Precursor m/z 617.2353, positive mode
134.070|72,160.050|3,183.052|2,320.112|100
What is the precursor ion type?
[2M+Na]+
Formula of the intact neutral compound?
C15H15N5O2
Structure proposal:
Cn1ccnc1CNC(=O)Nc1cc(-c2ccccc2)on1
Instrument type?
Bruker timsTOF Pro 2
Which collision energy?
20/40/60 eV combined
CCS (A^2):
262.6
